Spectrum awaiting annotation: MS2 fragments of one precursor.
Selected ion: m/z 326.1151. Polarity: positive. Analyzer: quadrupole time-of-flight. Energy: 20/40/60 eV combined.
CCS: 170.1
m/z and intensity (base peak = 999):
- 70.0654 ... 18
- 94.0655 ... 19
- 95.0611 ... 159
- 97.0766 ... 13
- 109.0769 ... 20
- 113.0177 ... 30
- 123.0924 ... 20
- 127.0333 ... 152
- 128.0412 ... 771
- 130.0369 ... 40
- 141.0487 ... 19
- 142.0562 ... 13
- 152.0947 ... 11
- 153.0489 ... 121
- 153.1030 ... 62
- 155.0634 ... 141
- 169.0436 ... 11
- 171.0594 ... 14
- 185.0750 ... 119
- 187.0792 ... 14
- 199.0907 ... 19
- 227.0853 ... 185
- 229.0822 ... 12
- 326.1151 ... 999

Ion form [M+H]+; neutral M computed as 326.1151 - 1.0073 = 325.1078.
Taking C12H18F3N3O2S from the 56 candidates at 10 ppm (+2.0 ppm error, RDBE 4).
Fragment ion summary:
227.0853 C10H15N2O2S+, loss of C2H4F3N
155.0634 C7H11N2S+, loss of C5H8F3NO2
Assign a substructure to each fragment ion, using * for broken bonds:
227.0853 *C(=O)CSc1nc(C)c(C)n1CCOC
Confirmed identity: 2-{[1-(2-methoxyethyl)-4,5-dimethyl-1H-imidazol-2-yl]sulfanyl}-N-(2,2,2-trifluoroethyl)acetamide, C12H18F3N3O2S, COCCn1c(SCC(=O)NCC(F)(F)F)nc(C)c1C
